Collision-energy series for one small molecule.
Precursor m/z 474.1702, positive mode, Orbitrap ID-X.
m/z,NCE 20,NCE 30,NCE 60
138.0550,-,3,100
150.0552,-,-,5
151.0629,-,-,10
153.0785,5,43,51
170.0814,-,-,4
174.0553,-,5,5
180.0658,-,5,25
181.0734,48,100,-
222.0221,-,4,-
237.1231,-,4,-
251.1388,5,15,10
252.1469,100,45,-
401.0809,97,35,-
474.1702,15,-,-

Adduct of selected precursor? [M+H]+. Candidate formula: C23H27N3O6S. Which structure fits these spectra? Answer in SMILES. O(C)c1cc(C(=O)N(CC)CC)cc(NS(=O)(=O)c2ccc3[nH]c(=O)cc(C)c3c2)c1OC. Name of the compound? N,N-diethyl-3,4-dimethoxy-5-{[(4-methyl-2-oxo-1,2-dihydroquinolin-6-yl)sulfonyl]amino}benzamide.
